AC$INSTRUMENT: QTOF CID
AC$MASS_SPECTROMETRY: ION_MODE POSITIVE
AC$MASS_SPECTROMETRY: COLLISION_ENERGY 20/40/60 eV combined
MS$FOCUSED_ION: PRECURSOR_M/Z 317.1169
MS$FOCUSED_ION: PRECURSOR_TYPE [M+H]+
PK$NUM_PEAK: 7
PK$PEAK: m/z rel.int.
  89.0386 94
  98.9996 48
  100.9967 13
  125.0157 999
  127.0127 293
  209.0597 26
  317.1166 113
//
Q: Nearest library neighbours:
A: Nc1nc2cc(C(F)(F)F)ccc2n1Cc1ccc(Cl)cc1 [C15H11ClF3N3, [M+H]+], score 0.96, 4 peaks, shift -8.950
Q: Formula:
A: C16H17ClN4O
Q: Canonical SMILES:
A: c1cc(Cl)ccc1Cn1cnc(NC(=O)C2CC2C2CC2)n1
Q: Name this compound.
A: N-{1-[(4-chlorophenyl)methyl]-1H-1,2,4-triazol-3-yl}-[1,1'-bi(cyclopropane)]-2-carboxamide
